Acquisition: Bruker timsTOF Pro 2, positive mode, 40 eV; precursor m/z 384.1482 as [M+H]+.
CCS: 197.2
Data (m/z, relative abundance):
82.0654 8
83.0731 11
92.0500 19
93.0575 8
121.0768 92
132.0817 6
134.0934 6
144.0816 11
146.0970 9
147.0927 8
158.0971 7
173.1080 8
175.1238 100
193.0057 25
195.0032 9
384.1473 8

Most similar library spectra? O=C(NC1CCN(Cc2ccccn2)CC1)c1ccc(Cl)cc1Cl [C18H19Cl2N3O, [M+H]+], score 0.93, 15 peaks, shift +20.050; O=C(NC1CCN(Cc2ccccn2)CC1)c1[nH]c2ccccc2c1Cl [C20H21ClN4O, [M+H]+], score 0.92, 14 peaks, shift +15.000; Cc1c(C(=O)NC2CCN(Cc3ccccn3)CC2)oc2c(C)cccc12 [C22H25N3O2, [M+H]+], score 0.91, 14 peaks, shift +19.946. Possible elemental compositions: C16H25ClF3N3S (-0.2 ppm), C9H25ClF2N7O3P (-1.0 ppm), C13H24Cl2FN7O (+1.5 ppm), C21H22ClN3O2 (+2.3 ppm); 97 CHNOPSFCl formulas within 10 ppm. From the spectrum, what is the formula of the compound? C21H22ClN3O2. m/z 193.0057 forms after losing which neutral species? C11H17N3. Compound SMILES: c1(C(=O)NC2CCN(Cc3ccccn3)CC2)oc2c(Cl)cccc2c1C. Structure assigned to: 7-chloro-3-methyl-N-{1-[(pyridin-2-yl)methyl]piperidin-4-yl}-1-benzofuran-2-carboxamide.
